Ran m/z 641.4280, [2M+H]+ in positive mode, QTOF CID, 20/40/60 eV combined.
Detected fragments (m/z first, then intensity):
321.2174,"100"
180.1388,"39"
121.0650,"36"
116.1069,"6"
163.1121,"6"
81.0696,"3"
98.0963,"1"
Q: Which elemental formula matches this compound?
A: C18H28N2O3
Q: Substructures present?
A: alcohol; methoxy; urea; benzene ring
Q: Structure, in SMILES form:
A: COc1ccc(CCC(C)NC(=O)NC2CCC(O)CC2)cc1
